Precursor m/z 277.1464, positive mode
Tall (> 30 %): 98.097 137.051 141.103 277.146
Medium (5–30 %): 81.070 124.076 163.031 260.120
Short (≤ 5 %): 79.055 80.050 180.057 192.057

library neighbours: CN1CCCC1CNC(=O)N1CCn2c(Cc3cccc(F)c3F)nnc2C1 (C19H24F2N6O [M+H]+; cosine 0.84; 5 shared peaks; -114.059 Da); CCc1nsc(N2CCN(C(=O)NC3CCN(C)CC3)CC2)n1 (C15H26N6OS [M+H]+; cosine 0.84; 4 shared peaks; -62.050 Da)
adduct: [M+H]+
candidate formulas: C6H19ClF2N8 (+0.7 ppm), C14H17FN4O (+1.8 ppm), C13H22ClFN2O (-4.9 ppm), C15H26Cl2 (-7.4 ppm); 16 CHNOPSFCl formulas within 10 ppm
formula: C14H17FN4O
rdbe: 8
smiles: N(CC1CCC(N)C1)c1nc(-c2ccc(F)cc2)no1
name: rac-N-{[(1R,3S)-3-aminocyclopentyl]methyl}-3-(4-fluorophenyl)-1,2,4-oxadiazol-5-amine
instrument: Bruker timsTOF Pro 2
collision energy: 20 eV
ccs: 166.5
